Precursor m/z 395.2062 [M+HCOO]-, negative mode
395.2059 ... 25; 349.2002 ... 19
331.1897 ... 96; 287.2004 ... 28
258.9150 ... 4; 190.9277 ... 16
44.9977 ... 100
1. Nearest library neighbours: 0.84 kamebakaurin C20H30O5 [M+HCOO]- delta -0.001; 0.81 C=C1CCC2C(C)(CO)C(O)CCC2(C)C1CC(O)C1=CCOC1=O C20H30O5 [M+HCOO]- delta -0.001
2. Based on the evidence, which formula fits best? C20H30O5
3. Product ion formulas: 331.1897 C20H27O4-; 287.2004 C19H27O2-; 44.9977 CHO2-
4. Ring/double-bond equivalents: 6
5. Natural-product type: Terpenoids > Diterpenoids > Labdane diterpenoids
6. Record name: Andrographolide
7. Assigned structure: C=C1CCC2C(C)(CO)C(O)CCC2(C)C1CC=C1C(=O)OCC1O
8. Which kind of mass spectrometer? Orbitrap ID-X
9. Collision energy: NCE 15%
